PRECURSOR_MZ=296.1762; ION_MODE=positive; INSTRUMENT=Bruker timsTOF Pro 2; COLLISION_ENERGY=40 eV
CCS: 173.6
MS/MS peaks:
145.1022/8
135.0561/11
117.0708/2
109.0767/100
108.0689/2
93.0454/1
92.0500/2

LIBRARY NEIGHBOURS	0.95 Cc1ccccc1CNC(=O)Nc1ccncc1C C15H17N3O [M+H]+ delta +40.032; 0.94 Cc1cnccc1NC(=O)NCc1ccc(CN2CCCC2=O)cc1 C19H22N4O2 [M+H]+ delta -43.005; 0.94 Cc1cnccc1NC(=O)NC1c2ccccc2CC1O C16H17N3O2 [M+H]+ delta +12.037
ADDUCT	[M+H]+
CANDIDATE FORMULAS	C18H21N3O (+1.6 ppm), C8H19F2N9O (+2.9 ppm), C8H22FN9S (-4.6 ppm), C13H27FNO3P (-7.9 ppm); 16 CHNOPSFCl formulas within 10 ppm
FORMULA	C18H21N3O
FRAGMENTS	145.1022 C11H13+; 135.0561 C7H7N2O+; 109.0767 C6H9N2+
GROUPS	urea; benzene ring; pyridine
SMILES	c1(C)cnccc1NC(=O)NC1CC(C)(C)c2ccccc21
NAME	3-(3,3-dimethyl-2,3-dihydro-1H-inden-1-yl)-1-(3-methylpyridin-4-yl)urea
